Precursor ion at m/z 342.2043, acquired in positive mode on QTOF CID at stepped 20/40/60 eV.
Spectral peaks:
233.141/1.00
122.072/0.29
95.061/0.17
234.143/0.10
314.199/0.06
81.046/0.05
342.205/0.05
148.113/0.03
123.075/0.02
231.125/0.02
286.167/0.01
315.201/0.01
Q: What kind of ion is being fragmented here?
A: [M+H]+
Q: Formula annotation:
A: C17H23N7O
Q: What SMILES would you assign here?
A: CNc1nc(C)cc(C(=O)N2CCCC2Cn2cc(C3CC3)nn2)n1
